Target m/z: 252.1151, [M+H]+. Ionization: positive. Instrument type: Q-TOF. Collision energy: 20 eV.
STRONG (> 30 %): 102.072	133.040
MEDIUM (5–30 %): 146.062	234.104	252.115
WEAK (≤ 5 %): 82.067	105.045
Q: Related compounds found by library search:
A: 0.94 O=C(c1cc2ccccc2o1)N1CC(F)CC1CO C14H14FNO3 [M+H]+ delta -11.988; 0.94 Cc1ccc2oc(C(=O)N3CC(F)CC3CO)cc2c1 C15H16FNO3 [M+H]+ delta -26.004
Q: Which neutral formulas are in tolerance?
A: C12H14FN3O2 (+3.3 ppm), C10H19FNO3P (-3.3 ppm), C7H15ClFN7 (+6.7 ppm), C15H13N3O (+7.8 ppm); 10 CHNOPSFCl formulas within 10 ppm
Q: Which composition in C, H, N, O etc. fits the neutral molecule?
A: C12H14FN3O2
Q: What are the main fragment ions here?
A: 234.104 C12H13FN3O+, 146.062 C6H9FNO2+, 133.040 C7H5N2O+, 102.072 C5H9FN+
Q: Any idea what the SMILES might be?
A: Cn1cc(C#N)cc1C(=O)N1CC(F)CC1CO
